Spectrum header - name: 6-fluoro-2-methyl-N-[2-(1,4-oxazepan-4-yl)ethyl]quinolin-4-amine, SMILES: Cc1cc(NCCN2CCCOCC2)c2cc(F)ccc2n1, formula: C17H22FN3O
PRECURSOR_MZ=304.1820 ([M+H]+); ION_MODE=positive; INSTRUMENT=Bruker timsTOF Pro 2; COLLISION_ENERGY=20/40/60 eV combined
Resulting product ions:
BEGIN PEAKS
84.082|0.05 C5H10N+
86.097|0.08 C5H12N+
100.076|0.16 C5H10NO+
128.108|0.54 C7H14NO+
161.063|0.05 C10H8FN+
175.080|0.08
203.099|0.15 C12H12FN2+
304.183|1.00 C17H23FN3O+
END PEAKS
CCS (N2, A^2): 169.8
